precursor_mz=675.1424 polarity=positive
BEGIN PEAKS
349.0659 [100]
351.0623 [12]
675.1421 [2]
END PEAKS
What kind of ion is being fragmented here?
[2M+Na]+
What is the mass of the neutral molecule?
326.0759
Molecular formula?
C14H18N2O3S2
Looking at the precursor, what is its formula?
C28H36N4NaO6S4+
Instrument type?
Bruker timsTOF Pro 2
Which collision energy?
stepped 20/40/60 eV
Collision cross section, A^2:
248.0
